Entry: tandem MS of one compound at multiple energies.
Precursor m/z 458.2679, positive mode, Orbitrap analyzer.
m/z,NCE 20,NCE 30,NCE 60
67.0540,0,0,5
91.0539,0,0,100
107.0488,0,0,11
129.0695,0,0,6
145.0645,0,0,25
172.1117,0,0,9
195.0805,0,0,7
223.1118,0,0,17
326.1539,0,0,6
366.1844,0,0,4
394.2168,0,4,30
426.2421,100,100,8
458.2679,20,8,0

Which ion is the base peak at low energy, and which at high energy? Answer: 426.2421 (C29H32NO2+) and 91.0539 (C7H7+), respectively.
adduct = [M+H]+
fragments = 426.2421 C29H32NO2+, 394.2168 C28H28NO+, 223.1118 C16H15O+, 145.0645 C10H9O+, 107.0488 C7H7O+, 91.0539 C7H7+
formula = C30H35NO3
smiles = COC(OC)C1CCN(c2ccc(C3c4ccc(O)cc4CCC3c3ccccc3)cc2)CC1
